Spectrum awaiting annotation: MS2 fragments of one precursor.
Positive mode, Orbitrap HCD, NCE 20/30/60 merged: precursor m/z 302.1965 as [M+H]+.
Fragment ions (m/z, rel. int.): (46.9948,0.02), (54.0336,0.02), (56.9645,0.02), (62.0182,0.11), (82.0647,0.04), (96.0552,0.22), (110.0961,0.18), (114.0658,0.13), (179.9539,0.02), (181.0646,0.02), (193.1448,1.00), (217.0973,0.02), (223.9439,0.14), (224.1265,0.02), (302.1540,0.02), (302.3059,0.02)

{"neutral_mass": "301.1903", "fragments": "193.1448 C10H17N4+, 110.0961 C7H12N+, 96.0552 C4H6N3+, 82.0647 C5H8N+", "formula": "C16H23N5O", "smiles": "Cc1cc(OCC2CCN(Cc3ncnn3C)CC2)ccn1"}
